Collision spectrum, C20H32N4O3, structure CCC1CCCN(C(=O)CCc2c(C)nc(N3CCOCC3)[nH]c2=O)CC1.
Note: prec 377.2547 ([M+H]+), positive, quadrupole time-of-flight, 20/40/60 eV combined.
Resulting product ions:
96.045[4] / 128.144[11] / 164.083[3] / 178.098[3] / 208.109[100] / 222.125[4] / 250.120[87] / 377.256[22]
Ion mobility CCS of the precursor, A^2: 201.5
